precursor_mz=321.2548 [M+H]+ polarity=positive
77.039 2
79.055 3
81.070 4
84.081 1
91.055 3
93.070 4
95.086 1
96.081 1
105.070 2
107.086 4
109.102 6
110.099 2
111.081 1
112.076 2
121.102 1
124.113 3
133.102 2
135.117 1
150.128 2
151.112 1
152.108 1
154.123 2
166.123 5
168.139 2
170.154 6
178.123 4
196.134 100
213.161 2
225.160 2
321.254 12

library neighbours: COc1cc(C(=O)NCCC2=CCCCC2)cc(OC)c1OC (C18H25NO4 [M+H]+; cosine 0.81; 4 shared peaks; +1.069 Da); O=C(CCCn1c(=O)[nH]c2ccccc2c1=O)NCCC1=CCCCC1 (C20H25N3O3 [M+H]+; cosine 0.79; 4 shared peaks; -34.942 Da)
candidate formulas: C17H37O3P (-1.6 ppm), C19H32N2O2 (+3.6 ppm), C14H33ClN6 (+6.2 ppm), C16H36N2O2S (-7.0 ppm), C14H30F2N6 (-7.7 ppm); 10 CHNOPSFCl formulas within 10 ppm
formula: C19H32N2O2
smiles: O=C(NCC1(C2CC2)CCC1)N1CCC(C2CCOCC2)CC1
instrument: Bruker timsTOF Pro 2
collision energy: stepped 20/40/60 eV
ccs: 186.2
